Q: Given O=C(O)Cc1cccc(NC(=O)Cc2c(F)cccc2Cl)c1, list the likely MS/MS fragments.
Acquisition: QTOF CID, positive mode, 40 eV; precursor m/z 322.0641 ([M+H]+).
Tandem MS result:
79.054 124
105.058 119
106.065 999
132.045 100
143.006 735
192.081 786
197.076 114
198.084 135
212.088 812
220.076 179
221.083 335
228.058 175
240.083 261
276.059 134
